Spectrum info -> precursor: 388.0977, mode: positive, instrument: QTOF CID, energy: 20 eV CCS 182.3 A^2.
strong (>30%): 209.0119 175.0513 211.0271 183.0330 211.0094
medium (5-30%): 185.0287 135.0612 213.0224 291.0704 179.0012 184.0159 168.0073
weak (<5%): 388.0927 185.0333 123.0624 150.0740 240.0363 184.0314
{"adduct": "[M+H]+", "neutral_mass": "387.0898", "candidate_formulas": "C19H13N7OS (+0.5 ppm), C18H15ClFN5O2 (+1.5 ppm), C22H9N7O (+9.2 ppm); 156 CHNOPSFCl formulas within 10 ppm", "formula": "C18H15ClFN5O2", "fragments": "135.0612 C9H8F+", "rdbe": "13", "groups": "amide, methoxy, benzene ring, aryl fluoride, aryl chloride", "smiles": "c1(F)cccc(C2CC2NC(=O)c2cc(Cl)c(-n3cnnn3)cc2OC)c1", "name": "5-chloro-N-[2-(3-fluorophenyl)cyclopropyl]-2-methoxy-4-(1H-1,2,3,4-tetrazol-1-yl)benzamide"}
